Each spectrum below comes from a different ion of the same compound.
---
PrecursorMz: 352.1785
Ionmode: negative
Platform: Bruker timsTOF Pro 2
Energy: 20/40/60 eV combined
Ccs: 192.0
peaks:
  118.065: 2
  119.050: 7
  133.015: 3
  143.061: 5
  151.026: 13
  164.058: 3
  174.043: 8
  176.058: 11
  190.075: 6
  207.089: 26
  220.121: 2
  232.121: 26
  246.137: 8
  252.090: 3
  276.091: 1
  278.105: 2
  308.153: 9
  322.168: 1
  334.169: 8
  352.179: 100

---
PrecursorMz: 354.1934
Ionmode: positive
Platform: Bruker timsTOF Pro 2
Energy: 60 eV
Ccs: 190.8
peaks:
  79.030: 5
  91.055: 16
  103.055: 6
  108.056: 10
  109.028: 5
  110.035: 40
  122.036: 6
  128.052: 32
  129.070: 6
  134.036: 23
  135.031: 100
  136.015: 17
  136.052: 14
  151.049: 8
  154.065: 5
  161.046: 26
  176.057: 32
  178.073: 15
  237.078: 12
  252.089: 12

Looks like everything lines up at 353.1858 from 352.1785 as [M-H]-, 353.1861 from 354.1934 as [M+H]+ neutral.
Formula: C19H23N5O2
Fragments: from the [M+H]+ precursor, 176.057 C7H6N5O+; 161.046 C7H5N4O+; 135.031 C5H3N4O+; 128.052 C9H6N+; 91.055 C7H7+
Name: 1-tert-butyl-6-(2-phenylmorpholin-4-yl)-1H,4H,5H-pyrazolo[3,4-d]pyrimidin-4-one
Smiles: CC(C)(C)n1ncc2c(=O)[nH]c(N3CCOC(c4ccccc4)C3)nc21
